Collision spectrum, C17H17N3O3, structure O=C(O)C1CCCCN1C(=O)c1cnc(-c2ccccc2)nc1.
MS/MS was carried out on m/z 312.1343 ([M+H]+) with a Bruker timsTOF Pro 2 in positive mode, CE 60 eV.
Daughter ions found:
- mz:77.039 int:23 <C6H5+>
- mz:82.030 int:15 <C4H4NO+>
- mz:82.066 int:12 <C5H8N+>
- mz:84.082 int:35 <C5H10N+>
- mz:104.050 int:100
- mz:115.055 int:13
- mz:118.066 int:22
- mz:120.082 int:37
- mz:128.050 int:14
- mz:137.108 int:13
- mz:142.066 int:28
- mz:155.061 int:18 <C10H7N2+>
- mz:156.069 int:25 <C10H8N2+>
- mz:157.076 int:29 <C10H9N2+>
- mz:185.071 int:17 <C11H9N2O+>
- mz:201.068 int:23 <C11H9N2O2+>
